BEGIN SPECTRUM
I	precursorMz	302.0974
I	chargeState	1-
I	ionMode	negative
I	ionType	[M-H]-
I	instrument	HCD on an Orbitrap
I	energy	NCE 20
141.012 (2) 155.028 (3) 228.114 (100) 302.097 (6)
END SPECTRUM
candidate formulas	C10H20F3N3S2 (-1.3 ppm), C15H17N3O2S (+1.7 ppm), C12H18FN3O3S (-2.0 ppm), C12H21ClF3NS (+3.8 ppm), C10H18ClN7S (+4.6 ppm); 21 CHNOPSFCl formulas within 5 ppm
formula	C15H17N3O2S
rdbe	9
smiles	O=C(NC1CCC(Oc2cnccn2)CC1)c1cccs1
